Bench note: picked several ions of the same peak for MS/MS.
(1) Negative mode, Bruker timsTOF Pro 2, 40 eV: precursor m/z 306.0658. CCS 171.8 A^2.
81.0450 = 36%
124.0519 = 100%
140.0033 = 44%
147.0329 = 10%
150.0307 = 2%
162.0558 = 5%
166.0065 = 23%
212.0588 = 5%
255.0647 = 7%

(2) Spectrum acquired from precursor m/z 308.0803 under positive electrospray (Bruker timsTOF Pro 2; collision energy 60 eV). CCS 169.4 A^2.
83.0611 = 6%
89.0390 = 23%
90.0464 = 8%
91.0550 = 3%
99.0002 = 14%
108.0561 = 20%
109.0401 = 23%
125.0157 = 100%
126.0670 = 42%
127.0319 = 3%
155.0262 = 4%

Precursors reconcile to 307.0731 from 306.0658 as [M-H]-, 307.0730 from 308.0803 as [M+H]+.
1. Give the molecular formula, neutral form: C14H14ClN3O3
2. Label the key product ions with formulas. from the [M+H]+ precursor, 126.0670 C5H8N3O+; 125.0157 C7H6Cl+; 109.0401 C5H5N2O+; 108.0561 C5H6N3+; 89.0390 C7H5+
3. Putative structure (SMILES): COc1cccc(Cl)c1CC(=O)Nc1cc(C)[nH]c(=O)n1
4. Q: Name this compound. 2-(2-chloro-6-methoxyphenyl)-N-(6-methyl-2-oxo-1,2-dihydropyrimidin-4-yl)acetamide
